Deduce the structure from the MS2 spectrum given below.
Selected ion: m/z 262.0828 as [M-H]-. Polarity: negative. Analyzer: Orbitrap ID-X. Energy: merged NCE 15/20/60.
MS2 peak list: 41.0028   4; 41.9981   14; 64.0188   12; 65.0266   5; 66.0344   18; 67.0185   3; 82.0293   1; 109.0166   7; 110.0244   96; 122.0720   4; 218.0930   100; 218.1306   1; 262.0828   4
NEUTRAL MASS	263.0906
PRECURSOR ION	C12H12N3O4-
FRAGMENTS	218.0930 C11H12N3O2-, 122.0720 C6H8N3-, 110.0244 C5H4NO2-, 109.0166 C5H3NO2-, 66.0344 C4H4N-, 65.0266 C4H3N-, 64.0188 C4H2N-, 41.9981 CNO-
NEUTRAL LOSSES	CO2 (carbon dioxide) to 218.0930
DIAGNOSTIC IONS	41.9981 = cyanate
FORMULA	C12H13N3O4
RDBE	8
GROUPS	carboxylic acid, amide, furan, pyrazole
SMILES	Cc1c(CNC(=O)c2ccc(C(=O)O)o2)cnn1C
